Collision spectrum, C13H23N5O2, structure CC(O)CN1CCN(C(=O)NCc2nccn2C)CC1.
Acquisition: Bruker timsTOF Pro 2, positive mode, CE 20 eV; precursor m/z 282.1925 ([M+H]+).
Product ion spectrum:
m (5-30%)	95.061
s (30-100%)	138.067 145.134
